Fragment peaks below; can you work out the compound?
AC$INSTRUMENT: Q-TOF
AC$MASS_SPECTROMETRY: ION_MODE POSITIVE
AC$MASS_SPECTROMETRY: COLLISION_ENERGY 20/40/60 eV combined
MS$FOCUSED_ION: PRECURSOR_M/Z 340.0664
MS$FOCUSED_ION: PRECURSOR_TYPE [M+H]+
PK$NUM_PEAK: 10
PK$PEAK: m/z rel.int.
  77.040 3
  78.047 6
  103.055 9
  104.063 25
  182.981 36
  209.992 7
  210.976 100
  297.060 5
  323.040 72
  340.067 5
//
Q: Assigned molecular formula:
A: C14H18BrN3O2
Q: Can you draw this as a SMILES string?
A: c1c(C)c(Br)cc(C)c1C(=O)NC1CCN(C(N)=O)C1
